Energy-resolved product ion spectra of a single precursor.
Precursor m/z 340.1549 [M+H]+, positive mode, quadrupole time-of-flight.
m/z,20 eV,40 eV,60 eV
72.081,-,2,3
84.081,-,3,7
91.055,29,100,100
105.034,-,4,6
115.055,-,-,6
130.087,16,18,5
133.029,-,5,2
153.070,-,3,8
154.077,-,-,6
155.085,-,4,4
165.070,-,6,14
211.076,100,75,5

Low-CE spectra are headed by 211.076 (C14H11O2+); high-CE spectra are headed by 91.055 (C7H7+).
- Write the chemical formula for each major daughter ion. 211.076 C14H11O2+; 165.070 C13H9+; 130.087 C6H12NO2+; 91.055 C7H7+
- Formula: C20H21NO4
- Identify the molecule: 2-oxo-2-(pyrrolidin-1-yl)ethyl 2-(benzyloxy)benzoate
- Proposed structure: O=C(OCC(=O)N1CCCC1)c1ccccc1OCc1ccccc1
